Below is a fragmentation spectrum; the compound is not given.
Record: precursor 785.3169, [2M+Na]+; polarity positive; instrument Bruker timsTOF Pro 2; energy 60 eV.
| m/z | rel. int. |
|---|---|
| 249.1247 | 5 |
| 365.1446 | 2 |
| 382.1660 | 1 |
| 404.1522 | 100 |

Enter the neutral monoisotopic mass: 381.1623
Composition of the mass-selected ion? C40H46N10NaO2S2+
Can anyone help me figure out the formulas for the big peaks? 404.1522 C20H23N5NaOS+
Deduce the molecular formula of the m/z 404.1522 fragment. C20H23N5NaOS+
Assigned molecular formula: C20H23N5OS
Unsaturation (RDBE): 12
What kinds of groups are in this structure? amide, primary amine, benzene ring, piperidine, pyrazole, thiazole
Putative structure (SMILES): CC(N)C1CCCN(C(=O)c2csc(-c3cnn(-c4ccccc4)c3)n2)C1
Name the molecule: 1-{1-[2-(1-phenyl-1H-pyrazol-4-yl)-1,3-thiazole-4-carbonyl]piperidin-3-yl}ethan-1-amine
